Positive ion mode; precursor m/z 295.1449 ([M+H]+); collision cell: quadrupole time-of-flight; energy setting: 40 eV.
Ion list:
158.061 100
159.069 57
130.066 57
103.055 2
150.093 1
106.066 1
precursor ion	C18H19N2O2+
formula	C18H18N2O2
smiles	OCCc1ccc(NCc2ccc(-c3cccnc3)o2)cc1
